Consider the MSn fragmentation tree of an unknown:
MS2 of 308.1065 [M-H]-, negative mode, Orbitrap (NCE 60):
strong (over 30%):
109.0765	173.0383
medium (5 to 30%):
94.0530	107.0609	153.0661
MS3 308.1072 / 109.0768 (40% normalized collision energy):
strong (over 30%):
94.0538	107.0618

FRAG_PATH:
C14H18N3O3S-, minus C8H9NO3S gives C6H9N2-
1. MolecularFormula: C14H19N3O3S
2. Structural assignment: CCc1ccc(O)c(NS(=O)(=O)c2c(C)nn(C)c2C)c1
